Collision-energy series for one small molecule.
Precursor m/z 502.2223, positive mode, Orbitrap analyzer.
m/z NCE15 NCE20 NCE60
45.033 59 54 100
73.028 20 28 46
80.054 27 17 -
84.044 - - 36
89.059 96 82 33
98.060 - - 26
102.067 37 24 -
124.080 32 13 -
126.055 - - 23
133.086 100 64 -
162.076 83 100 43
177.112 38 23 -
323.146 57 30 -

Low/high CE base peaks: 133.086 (C6H13O3+) / 45.033 (C2H5O+).
Q: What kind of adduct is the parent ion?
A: [M+H]+
Q: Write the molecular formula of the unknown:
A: C18H35N3O13
Q: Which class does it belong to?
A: Organooxygen compounds / Carbohydrates and carbohydrate conjugates
Q: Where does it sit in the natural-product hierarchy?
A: Carbohydrates; Polyols
Q: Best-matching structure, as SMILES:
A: NC1C(OC2C(CO)OC(OC3C(CO)OC(O)C(N)C3O)C(N)C2O)OC(CO)C(O)C1O
Q: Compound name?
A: D-Glucosaminide
